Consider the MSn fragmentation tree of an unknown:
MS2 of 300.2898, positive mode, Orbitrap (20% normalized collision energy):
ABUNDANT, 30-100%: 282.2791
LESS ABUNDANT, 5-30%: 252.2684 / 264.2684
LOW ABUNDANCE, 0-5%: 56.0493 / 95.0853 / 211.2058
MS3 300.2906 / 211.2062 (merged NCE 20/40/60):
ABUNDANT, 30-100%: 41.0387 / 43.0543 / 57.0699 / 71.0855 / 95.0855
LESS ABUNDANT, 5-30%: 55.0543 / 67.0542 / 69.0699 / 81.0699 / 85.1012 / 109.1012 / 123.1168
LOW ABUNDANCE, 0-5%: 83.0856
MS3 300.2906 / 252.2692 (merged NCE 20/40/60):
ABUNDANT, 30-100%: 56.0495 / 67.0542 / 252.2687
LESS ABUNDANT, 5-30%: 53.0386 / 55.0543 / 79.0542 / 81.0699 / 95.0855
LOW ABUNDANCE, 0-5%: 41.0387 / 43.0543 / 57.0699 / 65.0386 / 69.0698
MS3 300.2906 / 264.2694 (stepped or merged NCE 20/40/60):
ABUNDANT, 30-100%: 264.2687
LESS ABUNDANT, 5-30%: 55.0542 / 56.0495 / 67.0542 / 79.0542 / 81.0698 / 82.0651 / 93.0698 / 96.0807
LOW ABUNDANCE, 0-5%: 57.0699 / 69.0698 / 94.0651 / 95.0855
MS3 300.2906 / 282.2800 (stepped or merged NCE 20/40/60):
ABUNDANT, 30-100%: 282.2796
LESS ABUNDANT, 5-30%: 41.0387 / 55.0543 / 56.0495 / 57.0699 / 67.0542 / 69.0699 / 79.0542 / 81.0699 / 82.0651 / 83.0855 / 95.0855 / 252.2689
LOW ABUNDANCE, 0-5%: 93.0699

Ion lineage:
C18H38NO2+, minus C4H11NO gives C14H27O+
C18H38NO2+, minus CH4O2 gives C17H34N+
C18H38NO2+, minus H4O2 gives C18H34N+
C18H38NO2+, minus H2O gives C18H36NO+
{"adduct": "[M+H]+", "formula": "C18H37NO2", "class": "Organic nitrogen compounds > Organonitrogen compounds > Amines", "name": "sphingosine", "smiles": "CCCCCCCCCCCCCC=CC(O)C(N)CO"}
